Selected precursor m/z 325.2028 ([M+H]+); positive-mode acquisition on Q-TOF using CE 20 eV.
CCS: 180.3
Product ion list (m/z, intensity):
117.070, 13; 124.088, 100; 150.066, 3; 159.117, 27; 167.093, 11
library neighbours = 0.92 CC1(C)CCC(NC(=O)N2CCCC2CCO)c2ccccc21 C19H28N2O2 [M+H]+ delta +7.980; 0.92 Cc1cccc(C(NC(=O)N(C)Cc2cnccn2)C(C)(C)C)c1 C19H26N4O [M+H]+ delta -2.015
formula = C19H24N4O
groups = urea, benzene ring
smiles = CC1CCCc2ccccc2C1NC(=O)N(C)Cc1cnccn1
